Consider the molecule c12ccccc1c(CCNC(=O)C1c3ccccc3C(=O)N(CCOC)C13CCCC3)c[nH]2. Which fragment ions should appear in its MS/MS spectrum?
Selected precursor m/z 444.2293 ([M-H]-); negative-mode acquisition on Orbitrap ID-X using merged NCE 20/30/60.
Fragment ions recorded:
intense | 303.113	258.148	183.081
moderate | 444.228	226.122	185.071	160.040	61.988	41.998
faint | 398.161	196.112	116.071
